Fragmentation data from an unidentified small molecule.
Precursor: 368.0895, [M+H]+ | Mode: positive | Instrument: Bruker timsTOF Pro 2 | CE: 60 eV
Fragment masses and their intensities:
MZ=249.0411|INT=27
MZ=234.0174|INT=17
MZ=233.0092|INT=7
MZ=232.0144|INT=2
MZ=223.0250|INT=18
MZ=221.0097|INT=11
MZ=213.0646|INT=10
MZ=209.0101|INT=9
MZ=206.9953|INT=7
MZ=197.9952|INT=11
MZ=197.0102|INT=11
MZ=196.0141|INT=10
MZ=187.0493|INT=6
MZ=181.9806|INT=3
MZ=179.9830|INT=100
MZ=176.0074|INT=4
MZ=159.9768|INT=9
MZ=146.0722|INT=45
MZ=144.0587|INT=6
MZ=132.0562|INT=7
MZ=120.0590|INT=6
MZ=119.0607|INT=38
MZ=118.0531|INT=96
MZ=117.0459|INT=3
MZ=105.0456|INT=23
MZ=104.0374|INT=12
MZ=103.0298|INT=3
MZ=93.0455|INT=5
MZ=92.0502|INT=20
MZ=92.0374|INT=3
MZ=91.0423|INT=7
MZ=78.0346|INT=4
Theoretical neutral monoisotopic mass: 367.0812. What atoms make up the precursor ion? C16H14ClF3N5+. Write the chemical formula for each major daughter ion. 249.0411 C10H9ClF3N2+, 223.0250 C8H7ClF3N2+, 179.9830 C6H2ClF3N+, 119.0607 C7H7N2+, 105.0456 C6H5N2+. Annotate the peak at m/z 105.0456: C6H5N2+. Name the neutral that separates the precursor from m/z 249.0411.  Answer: C6H5N3. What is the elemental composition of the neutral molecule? C16H13ClF3N5. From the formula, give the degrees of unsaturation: 11. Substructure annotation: aniline nitrogen, nitrile, pyridine, piperazine, trifluoromethyl, aryl chloride. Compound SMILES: N#Cc1cc(N2CCN(c3ncc(C(F)(F)F)cc3Cl)CC2)ccn1.
